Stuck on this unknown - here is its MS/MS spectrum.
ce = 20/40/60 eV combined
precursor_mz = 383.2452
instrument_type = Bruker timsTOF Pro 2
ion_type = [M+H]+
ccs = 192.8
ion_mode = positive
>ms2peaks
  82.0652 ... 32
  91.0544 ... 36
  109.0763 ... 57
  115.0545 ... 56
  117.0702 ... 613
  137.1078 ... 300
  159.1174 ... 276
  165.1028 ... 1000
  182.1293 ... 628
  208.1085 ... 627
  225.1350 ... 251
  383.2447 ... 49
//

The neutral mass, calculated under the [M+H]+ assumption, is 383.2452 - 1.0073 = 382.2379 Da.
Exam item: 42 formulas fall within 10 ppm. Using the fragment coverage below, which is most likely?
C19H31FN4O3 -0.2 ppm, 100%
C20H35N2O3P -1.6 ppm, 61%
C22H30N4O2 +2.7 ppm, 100%
C19H34N4O2S -6.1 ppm, 100%
C15H27FN10O +6.8 ppm, 77%
Parsimony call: C22H30N4O2 (+2.7 ppm, RDBE 10) beats C19H31FN4O3, which covers the fragments equally but needs more heteroatom kinds.
Consistent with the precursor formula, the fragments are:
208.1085 C10H14N3O2+, loss of C12H17N
182.1293 C9H16N3O+, loss of C13H15NO
165.1028 C9H13N2O+, loss of C13H18N2O
137.1078 C8H13N2+, loss of C14H18N2O2
117.0702 C9H9+, loss of C13H22N4O2
Putative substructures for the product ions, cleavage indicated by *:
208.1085 *C(=O)NCc1c(CC)c(CC)n[nH]c1=O
182.1293 *NCc1c(CC)c(CC)n[nH]c1=O
165.1028 *Cc1c(CC)c(CC)n[nH]c1=O
117.0702 *CCCc1ccccc1*
Everything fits CCc1n[nH]c(=O)c(CNC(=O)NC2c3ccccc3CCCC2C)c1CC, a C22H30N4O2 molecule.
